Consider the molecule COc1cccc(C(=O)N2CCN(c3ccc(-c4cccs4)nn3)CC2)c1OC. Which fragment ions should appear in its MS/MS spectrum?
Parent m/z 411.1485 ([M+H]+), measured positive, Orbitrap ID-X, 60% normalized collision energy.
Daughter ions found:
165.0543 999 C9H9O3+
122.0358 280
150.0307 86
168.0414 43
121.0280 36 C7H5O2+
95.0487 30 C6H7O+
79.0538 26 C6H7+
109.0643 22 C7H9O+
